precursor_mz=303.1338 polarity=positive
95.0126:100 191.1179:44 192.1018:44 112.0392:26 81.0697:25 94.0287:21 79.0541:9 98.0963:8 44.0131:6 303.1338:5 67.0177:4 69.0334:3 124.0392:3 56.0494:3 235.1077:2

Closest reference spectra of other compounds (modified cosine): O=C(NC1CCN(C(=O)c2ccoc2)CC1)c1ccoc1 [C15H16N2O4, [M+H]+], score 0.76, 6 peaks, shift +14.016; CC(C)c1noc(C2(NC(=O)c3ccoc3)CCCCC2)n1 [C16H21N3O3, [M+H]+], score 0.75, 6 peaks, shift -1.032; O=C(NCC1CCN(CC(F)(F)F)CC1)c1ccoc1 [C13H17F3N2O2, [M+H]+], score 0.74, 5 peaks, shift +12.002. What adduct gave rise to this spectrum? [M+H]+. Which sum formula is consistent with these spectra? C16H18N2O4. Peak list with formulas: 192.1018 C11H14NO2+, 191.1179 C11H15N2O+, 112.0392 C5H6NO2+, 98.0963 C6H12N+, 95.0126 C5H3O2+, 94.0287 C5H4NO+, 81.0697 C6H9+, 79.0541 C6H7+. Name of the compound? N-[2-(2-furoylamino)cyclohexyl]-2-furamide. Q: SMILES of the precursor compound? O=C(NC1CCCCC1NC(=O)c1ccco1)c1ccco1. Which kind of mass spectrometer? Orbitrap ID-X, MSn scans merged into one pseudo-MS2. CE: merged NCE 20/30/40/60.
